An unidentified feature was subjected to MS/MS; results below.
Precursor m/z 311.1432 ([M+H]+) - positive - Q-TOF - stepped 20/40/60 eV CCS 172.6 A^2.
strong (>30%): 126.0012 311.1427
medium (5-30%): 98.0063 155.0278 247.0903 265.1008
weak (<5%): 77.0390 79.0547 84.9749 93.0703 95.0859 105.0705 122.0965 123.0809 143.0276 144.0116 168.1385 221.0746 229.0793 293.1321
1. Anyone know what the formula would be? C15H22N2O3S
2. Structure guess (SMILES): CCOC1CC(O)C12CCN(C(=O)c1csc(C)n1)CC2
3. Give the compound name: 3-ethoxy-7-(2-methyl-1,3-thiazole-4-carbonyl)-7-azaspiro[3.5]nonan-1-ol
